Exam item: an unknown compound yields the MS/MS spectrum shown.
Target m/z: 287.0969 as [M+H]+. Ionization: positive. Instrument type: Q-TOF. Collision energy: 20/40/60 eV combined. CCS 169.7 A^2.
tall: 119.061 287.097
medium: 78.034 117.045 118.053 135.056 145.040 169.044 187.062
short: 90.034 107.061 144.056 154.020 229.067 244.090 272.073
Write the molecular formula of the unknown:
C14H14N4OS
Which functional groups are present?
amide, pyridine, imidazole, thiazole
Annotation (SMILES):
CCc1nc(NC(=O)c2ccc3nccn3c2)sc1C
